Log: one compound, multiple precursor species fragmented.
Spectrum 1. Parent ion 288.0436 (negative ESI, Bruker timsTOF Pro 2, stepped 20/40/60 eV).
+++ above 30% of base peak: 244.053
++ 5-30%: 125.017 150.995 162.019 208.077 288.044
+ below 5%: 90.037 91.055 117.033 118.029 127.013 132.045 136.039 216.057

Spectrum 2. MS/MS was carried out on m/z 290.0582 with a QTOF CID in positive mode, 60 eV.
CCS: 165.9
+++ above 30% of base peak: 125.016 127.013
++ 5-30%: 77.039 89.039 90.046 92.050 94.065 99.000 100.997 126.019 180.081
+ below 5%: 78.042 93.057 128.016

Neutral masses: 289.0509 from 288.0436 as [M-H]-; 289.0509 from 290.0582 as [M+H]+.
FORMULA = C15H12ClNO3
FRAGMENTS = from the [M+H]+ precursor, 180.081 C13H10N+, 125.016 C7H6Cl+, 94.065 C6H8N+, 89.039 C7H5+, 77.039 C6H5+
SMILES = N(C(=O)Cc1ccccc1Cl)c1cccc(C(=O)O)c1
NAME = 3-[2-(2-chlorophenyl)acetamido]benzoic acid
